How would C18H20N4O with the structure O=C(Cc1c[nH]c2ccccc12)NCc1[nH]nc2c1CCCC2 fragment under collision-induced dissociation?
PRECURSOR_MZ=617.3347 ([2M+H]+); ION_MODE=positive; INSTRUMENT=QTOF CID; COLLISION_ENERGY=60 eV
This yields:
# big peaks [above 30% of base peak]
264.150; 135.093
# mid-size peaks [5-30%]
309.171; 158.061; 152.119; 130.066
# small peaks [below 5%]
292.146; 123.093
Ion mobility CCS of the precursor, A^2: 244.1
